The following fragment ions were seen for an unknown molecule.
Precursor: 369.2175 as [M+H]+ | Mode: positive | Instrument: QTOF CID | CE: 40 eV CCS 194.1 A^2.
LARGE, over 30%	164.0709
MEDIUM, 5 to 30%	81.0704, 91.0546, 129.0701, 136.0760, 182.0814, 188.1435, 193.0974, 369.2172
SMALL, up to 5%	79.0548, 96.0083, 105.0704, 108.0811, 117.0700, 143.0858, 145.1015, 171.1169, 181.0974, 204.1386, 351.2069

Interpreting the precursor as [M+H]+ gives M = 369.2175 - 1.0073, i.e. 368.2102 Da.
Candidate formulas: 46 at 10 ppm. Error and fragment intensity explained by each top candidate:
C22H28N2O3 +0.6 ppm, 100%
C15H28N8OS -1.2 ppm, 98%
C19H29FN2O4 -2.5 ppm, 100%
Rather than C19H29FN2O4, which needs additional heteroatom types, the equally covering C22H28N2O3 is selected (+0.6 ppm, RDBE 10).
Top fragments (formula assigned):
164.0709 C9H10NO2+, loss of C13H19NO
136.0760 C8H10NO+, loss of C14H19NO2
129.0701 C10H9+, loss of C12H20N2O3
91.0546 C7H7+, loss of C15H22N2O3; benzyl/tropylium
81.0704 C6H9+, loss of C16H20N2O3
Parts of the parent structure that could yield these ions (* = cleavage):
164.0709 *C(=O)c1coc(C2CCCC2)n1
136.0760 *c1coc(C2CCCC2)n1
91.0546 *Cc1ccccc1
The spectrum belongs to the C22H28N2O3 compound O=C(c1coc(C2CCCC2)n1)N1CCC(CO)(Cc2ccccc2)CC1.
